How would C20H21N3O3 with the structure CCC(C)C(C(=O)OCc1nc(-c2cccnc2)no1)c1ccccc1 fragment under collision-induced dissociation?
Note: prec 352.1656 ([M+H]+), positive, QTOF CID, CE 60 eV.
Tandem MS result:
> 91.055 (7)
> 105.046 (100)
> 121.041 (10)
> 161.059 (8)
> 176.046 (21)
> 178.062 (2)
CCS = 184.2
